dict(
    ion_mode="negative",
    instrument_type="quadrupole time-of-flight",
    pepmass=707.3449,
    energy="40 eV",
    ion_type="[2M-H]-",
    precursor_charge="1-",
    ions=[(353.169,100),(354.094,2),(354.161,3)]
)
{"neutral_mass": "354.1755", "formula": "C18H24F2N2O3", "precursor_ion": "C36H47F4N4O6-", "rdbe": "7"}
